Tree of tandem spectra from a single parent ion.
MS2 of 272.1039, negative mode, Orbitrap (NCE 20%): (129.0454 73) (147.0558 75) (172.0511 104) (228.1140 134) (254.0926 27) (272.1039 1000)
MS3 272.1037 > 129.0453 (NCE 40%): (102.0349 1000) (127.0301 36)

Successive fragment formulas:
C14H14N3O3- -(C6H9NO3)-> C8H5N2-
ADDUCT: [M-H]-
FORMULA: C14H15N3O3
SMILES: O=C(NCCCCC(=O)O)c1ccc2nccnc2c1
